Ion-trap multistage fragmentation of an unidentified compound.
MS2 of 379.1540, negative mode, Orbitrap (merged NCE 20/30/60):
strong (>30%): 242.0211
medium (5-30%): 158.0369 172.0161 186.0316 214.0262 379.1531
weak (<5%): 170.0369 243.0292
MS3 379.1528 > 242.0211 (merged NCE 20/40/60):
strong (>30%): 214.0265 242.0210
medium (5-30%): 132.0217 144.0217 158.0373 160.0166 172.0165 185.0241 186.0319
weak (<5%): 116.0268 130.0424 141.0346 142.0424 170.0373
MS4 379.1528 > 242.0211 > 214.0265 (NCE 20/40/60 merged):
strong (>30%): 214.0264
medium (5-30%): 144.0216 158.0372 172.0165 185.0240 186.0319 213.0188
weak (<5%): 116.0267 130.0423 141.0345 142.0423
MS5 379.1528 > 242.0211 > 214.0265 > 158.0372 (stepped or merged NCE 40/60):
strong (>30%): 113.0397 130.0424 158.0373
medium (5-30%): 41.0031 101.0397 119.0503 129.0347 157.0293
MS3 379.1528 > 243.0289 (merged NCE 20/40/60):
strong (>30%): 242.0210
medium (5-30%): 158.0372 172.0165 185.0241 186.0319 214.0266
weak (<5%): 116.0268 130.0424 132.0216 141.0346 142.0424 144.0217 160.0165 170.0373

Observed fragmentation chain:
C23H23O5- -(C10H17)-> C13H6O5- -(CO)-> C12H6O4- -(C2O2)-> C10H6O2-
C23H23O5- -(C10H16)-> C13H7O5-
1. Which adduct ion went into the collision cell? [M-H]-
2. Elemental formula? C23H24O5
3. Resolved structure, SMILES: CC(C)=CCCC(C)=CCOc1ccc2oc3cc(O)cc(O)c3c(=O)c2c1
4. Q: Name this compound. 7-[(2E)-3,7-dimethylocta-2,6-dienoxy]-1,3-dihydroxyxanthen-9-one
